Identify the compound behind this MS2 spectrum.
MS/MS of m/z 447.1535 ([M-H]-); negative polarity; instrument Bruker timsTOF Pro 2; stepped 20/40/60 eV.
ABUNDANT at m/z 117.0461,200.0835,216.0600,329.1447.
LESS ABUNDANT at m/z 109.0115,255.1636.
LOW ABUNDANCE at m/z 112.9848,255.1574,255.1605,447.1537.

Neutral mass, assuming [M-H]-: 447.1535 + 1.0073 = 448.1608 Da.
Of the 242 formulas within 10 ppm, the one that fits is C21H28N4O3S2 (+1.1 ppm, RDBE 10).
Annotated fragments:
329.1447 C17H21N4OS-, loss of C4H6O2S
216.0600 C11H10N3S-, loss of C10H17NO3S
Cleaved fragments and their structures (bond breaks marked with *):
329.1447 *N(CC(C)C)C(=O)CSc1nc(C2CC2)n(-c2ccccc2)n1
216.0600 *Sc1nc(C2CC2)n(-c2ccccc2)n1
The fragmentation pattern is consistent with n1(-c2ccccc2)nc(SCC(=O)N(CC(C)C)C2CCS(=O)(=O)C2)nc1C1CC1, formula C21H28N4O3S2.
